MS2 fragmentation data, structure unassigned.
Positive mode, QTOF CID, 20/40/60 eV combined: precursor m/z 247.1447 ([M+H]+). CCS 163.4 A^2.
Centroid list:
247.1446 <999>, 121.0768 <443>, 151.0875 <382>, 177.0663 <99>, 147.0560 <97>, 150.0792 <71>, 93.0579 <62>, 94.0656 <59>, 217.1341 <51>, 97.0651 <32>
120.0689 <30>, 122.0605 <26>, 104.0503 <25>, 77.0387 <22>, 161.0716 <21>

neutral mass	246.1368
precursor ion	C14H19N2O2+
fragments	177.0663 C9H9N2O2+; 151.0875 C8H11N2O+; 121.0768 C7H9N2+
formula	C14H18N2O2
smiles	CC1(C)CC1C(=O)Nc1cnc2c(c1)COCC2
